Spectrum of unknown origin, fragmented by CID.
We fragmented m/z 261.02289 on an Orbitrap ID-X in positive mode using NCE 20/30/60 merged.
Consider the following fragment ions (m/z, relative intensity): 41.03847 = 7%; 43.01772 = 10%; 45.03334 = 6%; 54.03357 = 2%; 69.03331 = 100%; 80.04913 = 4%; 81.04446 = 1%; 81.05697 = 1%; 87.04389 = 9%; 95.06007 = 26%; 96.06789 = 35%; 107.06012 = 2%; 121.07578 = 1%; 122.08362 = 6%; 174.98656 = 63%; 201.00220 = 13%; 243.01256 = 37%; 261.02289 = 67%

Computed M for [M+H]+: 261.02289 - 1.0073 = 260.0156
The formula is C9H13BrN2O2 (-1.6 ppm, RDBE 4).
Explained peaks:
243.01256 C9H12BrN2O+, loss of water (H2O)
174.98656 C5H8BrN2+, loss of C4H6O2
96.06789 C5H8N2+, loss of C4H6BrO2
95.06007 C5H7N2+, loss of C4H7BrO2
69.03331 C4H5O+, loss of C5H9BrN2O
Fragment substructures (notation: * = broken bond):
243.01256 *C(=O)CC(C)n1nc(C)c(Br)c1C
174.98656 *n1nc(C)c(Br)c1C
96.06789 *c1c(C)nn(*)c1C
95.06007 *c1c(C)nn(*)c1C
The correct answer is 3-(4-Bromo-3,5-dimethyl-pyrazol-1-yl)-butyric acid, C9H13BrN2O2, SMILES Cc1nn(C(C)CC(=O)O)c(C)c1Br.
